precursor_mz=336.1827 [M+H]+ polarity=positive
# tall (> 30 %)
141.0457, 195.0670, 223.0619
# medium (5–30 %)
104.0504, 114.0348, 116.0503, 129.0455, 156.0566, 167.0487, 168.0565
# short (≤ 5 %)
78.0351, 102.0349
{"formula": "C19H21N5O", "fragments": "223.0619 C12H7N4O+, 195.0670 C11H7N4+, 104.0504 C7H6N+, 78.0351 C5H4N+", "smiles": "CC1CCCN(C(=O)c2cnn3c(-c4cccnc4)ccnc23)CC1", "instrument": "Bruker timsTOF Pro 2", "collision_energy": "60 eV", "ccs": "181.3"}
